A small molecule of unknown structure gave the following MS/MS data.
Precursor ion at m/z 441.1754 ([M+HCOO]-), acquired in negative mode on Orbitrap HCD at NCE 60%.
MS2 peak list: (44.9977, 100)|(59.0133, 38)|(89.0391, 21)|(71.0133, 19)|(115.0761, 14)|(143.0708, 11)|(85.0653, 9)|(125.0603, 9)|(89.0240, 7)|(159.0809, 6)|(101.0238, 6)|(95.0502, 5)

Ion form [M+HCOO]-; neutral M computed as 441.1754 - 44.9982 = 396.1772.
The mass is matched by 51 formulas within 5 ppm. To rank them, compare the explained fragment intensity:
C19H23F3N4O2 -0.3 ppm, 100%
C17H20N10O2 +0.3 ppm, 100%
C20H28O8 -3.1 ppm, 100%
C24H28O3S +3.2 ppm, 100%
C16H24N6O6 +3.7 ppm, 100%
Parsimony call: C20H28O8 (-3.1 ppm, RDBE 7) beats C17H20N10O2, which covers the fragments equally but needs more heteroatom kinds.
Main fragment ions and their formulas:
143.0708 C7H11O3-, loss of C14H18O7
115.0761 C6H11O2-, loss of C15H18O8
89.0391 C7H5-, loss of C14H24O10
85.0653 C5H9O-, loss of C16H20O9
71.0133 C3H3O2-, loss of C18H26O8
59.0133 C2H3O2-, loss of C19H26O8; acetate or sugar cross-ring ion
44.9977 CHO2-, loss of C20H28O8
Putative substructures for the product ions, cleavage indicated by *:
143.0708 *OC(C=CCCCO)C(*)O
115.0761 *OC(*)C=CCCCO
89.0391 *C#CC#CC=CC
85.0653 *C=CCCCO
Predominant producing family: Campanulaceae
Compound: Lobetyolin. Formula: C20H28O8. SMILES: O1C(CO)C(O)C(O)C(O)C1OC(C=CCCCO)C(O)C#CC#CC=CC.
